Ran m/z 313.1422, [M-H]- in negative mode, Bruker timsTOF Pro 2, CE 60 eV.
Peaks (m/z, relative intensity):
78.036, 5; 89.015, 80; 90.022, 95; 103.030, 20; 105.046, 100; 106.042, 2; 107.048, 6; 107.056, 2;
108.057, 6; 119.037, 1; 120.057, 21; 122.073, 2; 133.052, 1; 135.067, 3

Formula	C15H18N6O2
Smiles	CN(CC1OCCC1c1ncn[nH]1)C(=O)c1ccc(C#N)n1C
